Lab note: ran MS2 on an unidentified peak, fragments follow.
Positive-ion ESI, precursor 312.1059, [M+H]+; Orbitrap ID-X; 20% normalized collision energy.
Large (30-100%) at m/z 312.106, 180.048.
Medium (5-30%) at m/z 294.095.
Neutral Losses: H2O (water) to 294.095
Formula: C18H17NO2S
Smiles: C1CCc2sc3nc(CCc4ccccc4)oc(=O)c3c2C1
